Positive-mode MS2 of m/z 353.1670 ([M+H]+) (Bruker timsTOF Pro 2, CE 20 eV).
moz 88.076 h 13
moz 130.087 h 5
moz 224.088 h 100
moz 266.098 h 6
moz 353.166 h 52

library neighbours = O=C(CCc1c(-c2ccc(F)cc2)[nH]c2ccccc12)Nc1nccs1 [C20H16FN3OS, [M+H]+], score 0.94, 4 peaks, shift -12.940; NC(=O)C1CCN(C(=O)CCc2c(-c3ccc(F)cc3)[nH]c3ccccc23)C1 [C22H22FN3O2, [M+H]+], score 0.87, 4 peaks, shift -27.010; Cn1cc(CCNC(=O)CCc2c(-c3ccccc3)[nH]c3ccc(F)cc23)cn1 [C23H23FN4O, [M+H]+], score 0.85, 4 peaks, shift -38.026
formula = C21H21FN2O2
fragments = 266.098 C17H13FNO+; 224.088 C15H11FN+; 130.087 C6H12NO2+; 88.076 C4H10NO+
groups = amide; alcohol; benzene ring; indole; aryl fluoride
smiles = C(Cc1c(-c2ccccc2)[nH]c2ccc(F)cc12)C(=O)N1CC(CO)C1
